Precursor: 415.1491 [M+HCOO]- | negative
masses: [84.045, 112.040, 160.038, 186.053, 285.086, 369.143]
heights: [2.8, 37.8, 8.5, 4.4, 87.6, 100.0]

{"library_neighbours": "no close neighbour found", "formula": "C18H21F3N2O3", "fragments": "369.143 C18H20F3N2O3-; 285.086 C13H12F3N2O2-; 186.053 C9H7F3N-; 160.038 C7H5F3N-; 112.040 C5H6NO2-", "neutral_losses": "CH2O2 (formic acid from the adduct) to 369.143", "rdbe": "8", "groups": "amide; lactam; alcohol; benzene ring; trifluoromethyl", "smiles": "O=C(CC1(O)CCCC1)NC1CCN(c2ccccc2C(F)(F)F)C1=O", "name": "2-(1-hydroxycyclopentyl)-N-{2-oxo-1-[2-(trifluoromethyl)phenyl]pyrrolidin-3-yl}acetamide", "instrument": "Bruker timsTOF Pro 2", "collision_energy": "20/40/60 eV combined", "ccs": "192.1"}
